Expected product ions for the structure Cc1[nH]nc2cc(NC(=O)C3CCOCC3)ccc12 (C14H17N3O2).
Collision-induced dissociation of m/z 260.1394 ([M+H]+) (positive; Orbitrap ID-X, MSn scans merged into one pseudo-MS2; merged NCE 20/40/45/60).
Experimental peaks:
43.0177 : 5%, 57.0697 : 6%, 67.0540 : 12%, 80.0493 : 14%, 85.0645 : 6%, 107.0602 : 19%, 121.0758 : 6%, 131.0602 : 6%, 133.0633 : 6%, 148.0867 : 84%, 149.0708 : 10%, 260.1395 : 100%
